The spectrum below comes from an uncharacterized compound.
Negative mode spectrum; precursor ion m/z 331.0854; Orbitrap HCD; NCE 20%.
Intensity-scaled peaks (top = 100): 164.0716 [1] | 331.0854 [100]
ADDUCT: [M-H]-
NEUTRAL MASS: 332.0928
FORMULA: C17H17ClN2O3
RDBE: 10
NAME: N-(3-chlorophenyl)-2-(1,3-dioxooctahydro-2H-4,7-methanoisoindol-2-yl)acetamide
SMILES: O=C(CN1C(=O)C2C3CCC(C3)C2C1=O)Nc1cccc(Cl)c1
